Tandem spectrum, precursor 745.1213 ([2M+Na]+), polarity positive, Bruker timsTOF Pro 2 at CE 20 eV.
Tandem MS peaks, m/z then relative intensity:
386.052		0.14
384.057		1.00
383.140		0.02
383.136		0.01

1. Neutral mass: 361.0667
2. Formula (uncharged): C15H15N5O2S2
3. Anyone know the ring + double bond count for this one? 11
